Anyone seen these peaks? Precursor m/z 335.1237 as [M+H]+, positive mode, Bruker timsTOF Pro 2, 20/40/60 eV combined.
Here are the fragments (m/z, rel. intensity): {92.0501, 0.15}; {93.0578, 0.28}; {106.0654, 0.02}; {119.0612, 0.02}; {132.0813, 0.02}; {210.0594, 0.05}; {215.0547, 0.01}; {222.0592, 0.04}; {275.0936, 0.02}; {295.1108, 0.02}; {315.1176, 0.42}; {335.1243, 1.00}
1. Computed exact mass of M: 334.1154
2. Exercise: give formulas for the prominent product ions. 315.1176 C15H13F2N6+, 210.0594 C8H6F2N5+, 92.0501 C6H6N+
3. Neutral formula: C15H13F3N6
4. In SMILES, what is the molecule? FC(F)(F)c1nnc2ccc(N(Cc3cccnc3)C3CC3)nn12
5. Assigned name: N-cyclopropyl-N-[(pyridin-3-yl)methyl]-3-(trifluoromethyl)-[1,2,4]triazolo[4,3-b]pyridazin-6-amine
